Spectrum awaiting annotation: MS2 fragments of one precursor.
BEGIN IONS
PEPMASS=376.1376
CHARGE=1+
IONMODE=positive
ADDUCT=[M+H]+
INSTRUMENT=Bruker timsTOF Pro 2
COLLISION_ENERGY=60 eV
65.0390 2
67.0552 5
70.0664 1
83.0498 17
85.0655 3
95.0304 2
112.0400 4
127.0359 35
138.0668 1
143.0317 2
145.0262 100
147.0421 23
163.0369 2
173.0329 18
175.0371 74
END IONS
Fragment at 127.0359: C7H5F2+. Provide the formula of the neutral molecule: C17H20F3NO5. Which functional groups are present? carboxylic acid, amide, benzene ring, trifluoromethyl. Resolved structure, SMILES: O=C(O)CCN(C(=O)COc1cccc(C(F)(F)F)c1)C1CCOCC1.
